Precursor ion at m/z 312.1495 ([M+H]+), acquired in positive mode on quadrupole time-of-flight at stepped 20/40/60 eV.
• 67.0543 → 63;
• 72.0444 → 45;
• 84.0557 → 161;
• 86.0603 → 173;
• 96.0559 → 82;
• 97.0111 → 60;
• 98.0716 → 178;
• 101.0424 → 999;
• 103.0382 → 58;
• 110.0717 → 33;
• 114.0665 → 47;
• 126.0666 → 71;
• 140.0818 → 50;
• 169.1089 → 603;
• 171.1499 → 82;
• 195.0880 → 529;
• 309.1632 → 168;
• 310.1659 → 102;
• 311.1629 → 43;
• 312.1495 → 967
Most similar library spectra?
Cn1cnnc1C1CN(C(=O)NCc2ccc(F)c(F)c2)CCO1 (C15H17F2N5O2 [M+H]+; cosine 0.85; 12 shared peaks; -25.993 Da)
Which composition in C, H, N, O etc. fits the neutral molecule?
C13H21N5O2S
Which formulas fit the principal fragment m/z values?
195.0880 C8H11N4O2+; 171.1499 C9H19N2O+; 169.1089 C7H13N4O+; 101.0424 C5H9S+; 98.0716 C4H8N3+; 96.0559 C4H6N3+; 86.0603 C4H8NO+; 84.0557 C3H6N3+
Calculate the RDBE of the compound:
6
Structure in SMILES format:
Cn1cnnc1C1CN(C(=O)NCC2CCCS2)CCO1
